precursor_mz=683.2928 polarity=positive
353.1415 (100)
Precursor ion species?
[2M+Na]+
Anyone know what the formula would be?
C17H22N4OS
Which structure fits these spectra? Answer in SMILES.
CC(CNC(=O)N1CCN(c2ccccc2)CC1)c1nccs1
Instrument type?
Bruker timsTOF Pro 2
CE:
40 eV
CCS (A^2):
262.3
